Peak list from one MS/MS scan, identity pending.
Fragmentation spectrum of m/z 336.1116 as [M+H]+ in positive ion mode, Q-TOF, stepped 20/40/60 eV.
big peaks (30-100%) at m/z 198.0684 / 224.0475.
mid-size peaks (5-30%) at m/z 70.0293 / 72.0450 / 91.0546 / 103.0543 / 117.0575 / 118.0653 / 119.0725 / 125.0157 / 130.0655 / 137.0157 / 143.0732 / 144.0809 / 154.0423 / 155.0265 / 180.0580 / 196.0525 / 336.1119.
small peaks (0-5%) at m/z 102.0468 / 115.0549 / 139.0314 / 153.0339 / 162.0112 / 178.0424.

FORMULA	C16H18ClN3O3
GROUPS	urea; benzene ring; morpholine; aryl chloride
SMILES	Cc1noc(C)c1NC(=O)N1CCOC(c2ccccc2Cl)C1
